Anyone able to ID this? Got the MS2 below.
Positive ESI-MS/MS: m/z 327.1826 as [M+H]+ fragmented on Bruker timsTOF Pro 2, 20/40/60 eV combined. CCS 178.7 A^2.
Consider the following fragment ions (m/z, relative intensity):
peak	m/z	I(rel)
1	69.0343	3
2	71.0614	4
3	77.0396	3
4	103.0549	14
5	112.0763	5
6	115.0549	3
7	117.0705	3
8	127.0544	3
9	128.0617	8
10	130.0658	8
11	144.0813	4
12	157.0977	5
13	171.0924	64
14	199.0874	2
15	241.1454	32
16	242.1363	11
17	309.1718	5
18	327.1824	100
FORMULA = C18H22N4O2
SMILES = Cc1nn(CC(=O)N2CCNC(=O)CC2C)cc1-c1ccccc1
